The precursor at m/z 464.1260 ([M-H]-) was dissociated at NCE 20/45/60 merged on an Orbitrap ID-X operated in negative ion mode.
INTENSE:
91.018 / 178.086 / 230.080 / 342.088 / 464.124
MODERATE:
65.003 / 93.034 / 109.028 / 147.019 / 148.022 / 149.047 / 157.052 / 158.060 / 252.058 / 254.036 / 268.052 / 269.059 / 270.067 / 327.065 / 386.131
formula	C26H24ClNO5
groups	ester, ketone, benzene ring, aryl chloride
smiles	CCOC(=O)C1=C(C)NC2=C(C(=O)CC(c3ccc(Cl)cc3)C2)C1c1ccc2c(c1)OCO2
name	ethyl 4-(1,3-benzodioxol-5-yl)-7-(4-chlorophenyl)-2-methyl-5-oxo-1,4,5,6,7,8-hexahydro-3-quinolinecarboxylate
